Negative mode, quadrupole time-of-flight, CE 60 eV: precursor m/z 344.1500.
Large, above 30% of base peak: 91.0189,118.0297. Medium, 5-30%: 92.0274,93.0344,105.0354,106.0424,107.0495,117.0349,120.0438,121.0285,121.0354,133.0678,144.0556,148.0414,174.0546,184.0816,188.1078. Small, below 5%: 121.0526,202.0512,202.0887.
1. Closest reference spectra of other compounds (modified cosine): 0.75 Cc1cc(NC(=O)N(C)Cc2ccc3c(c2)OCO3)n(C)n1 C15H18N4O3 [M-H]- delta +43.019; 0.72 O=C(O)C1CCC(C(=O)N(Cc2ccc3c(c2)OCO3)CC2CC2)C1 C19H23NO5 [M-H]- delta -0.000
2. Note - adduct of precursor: [M-H]-
3. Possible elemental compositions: C19H23NO5 (-1.0 ppm), C11H25ClFN5O4 (-1.8 ppm), C13H21F2N7S (+7.4 ppm); 50 CHNOPSFCl formulas within 10 ppm
4. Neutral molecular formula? C19H23NO5
5. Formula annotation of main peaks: 121.0285 C7H5O2-; 118.0297 C7H4NO-; 107.0495 C7H7O-; 106.0424 C7H6O-; 91.0189 C6H3O-
6. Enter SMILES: O=C(O)C1CC(C(=O)N(Cc2ccc3c(c2)OCO3)C2CCCC2)C1
